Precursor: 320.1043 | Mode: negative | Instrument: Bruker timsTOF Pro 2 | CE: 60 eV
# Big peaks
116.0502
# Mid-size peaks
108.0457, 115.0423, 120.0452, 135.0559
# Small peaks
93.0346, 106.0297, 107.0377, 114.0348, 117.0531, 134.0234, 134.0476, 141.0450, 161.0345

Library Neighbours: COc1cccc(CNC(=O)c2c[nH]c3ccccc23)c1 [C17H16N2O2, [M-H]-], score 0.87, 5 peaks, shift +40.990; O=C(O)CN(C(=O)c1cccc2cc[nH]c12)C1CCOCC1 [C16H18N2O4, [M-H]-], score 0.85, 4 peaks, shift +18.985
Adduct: [M-H]-
Neutral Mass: 321.1113
Formula: C18H15N3O3
Fragments: 135.0559 C7H7N2O-; 120.0452 C7H6NO-; 116.0502 C8H6N-
Groups: amide; lactam; benzene ring; indole
Smiles: CN1C(=O)COc2ccc(NC(=O)c3ccc4[nH]ccc4c3)cc21
